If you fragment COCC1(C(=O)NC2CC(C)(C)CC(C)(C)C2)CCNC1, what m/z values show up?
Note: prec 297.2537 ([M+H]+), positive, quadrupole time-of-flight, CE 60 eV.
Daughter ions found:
67.0427;18 (C4H5N+), 80.0504;35 (C5H6N+), 82.0661;45 (C5H8N+), 83.0502;67 (C5H7O+), 83.0865;14 (C6H11+), 93.0580;10 (C6H7N+), 98.0607;46 (C5H8NO+), 110.0609;100 (C6H8NO+)
Ion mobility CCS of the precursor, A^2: 184.3
